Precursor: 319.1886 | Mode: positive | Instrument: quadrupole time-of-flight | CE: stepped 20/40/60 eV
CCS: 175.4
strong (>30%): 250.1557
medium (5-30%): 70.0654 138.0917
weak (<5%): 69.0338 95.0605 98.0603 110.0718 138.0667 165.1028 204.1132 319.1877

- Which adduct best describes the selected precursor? [M+H]+
- Computed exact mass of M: 318.1804
- Formulas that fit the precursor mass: C14H26F4O3 (-1.5 ppm), C15H22N6O2 (+2.8 ppm), C15H24F6 (+9.8 ppm); 26 CHNOPSFCl formulas within 10 ppm
- What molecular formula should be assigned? C15H22N6O2
- Precursor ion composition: C15H23N6O2+
- Which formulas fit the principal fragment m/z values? 250.1557 C13H20N3O2+; 138.0917 C8H12NO+; 138.0667 C6H8N3O+; 70.0654 C4H8N+
- What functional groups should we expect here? amide; pyrrolidine
- Structure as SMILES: CC(C)c1nc(C2CCCN2C(=O)CCCn2cncn2)no1
